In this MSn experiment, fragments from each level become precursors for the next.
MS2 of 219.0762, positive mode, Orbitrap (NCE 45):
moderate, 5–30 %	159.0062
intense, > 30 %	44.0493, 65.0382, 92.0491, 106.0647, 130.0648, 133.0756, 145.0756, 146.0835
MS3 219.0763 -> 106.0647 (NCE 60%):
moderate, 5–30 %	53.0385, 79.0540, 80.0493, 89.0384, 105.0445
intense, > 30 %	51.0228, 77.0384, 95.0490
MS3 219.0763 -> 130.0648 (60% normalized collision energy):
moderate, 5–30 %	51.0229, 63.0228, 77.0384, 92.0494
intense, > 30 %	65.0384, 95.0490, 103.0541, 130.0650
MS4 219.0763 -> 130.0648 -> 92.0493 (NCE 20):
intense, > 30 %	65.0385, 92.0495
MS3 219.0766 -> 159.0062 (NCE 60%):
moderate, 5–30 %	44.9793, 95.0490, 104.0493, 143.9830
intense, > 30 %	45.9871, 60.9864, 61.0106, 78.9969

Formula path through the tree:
C11H11N2O3+ -(C4H3NO3)-> C7H8N+
C11H11N2O3+ -(C2H3NO3)-> C9H8N+ -(C3H2)-> C6H6N+
{"adduct": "[M+H]+", "formula": "C11H10N2O3", "smiles": "CC1=NN(c2ccc(C(=O)O)cc2)C(=O)C1"}
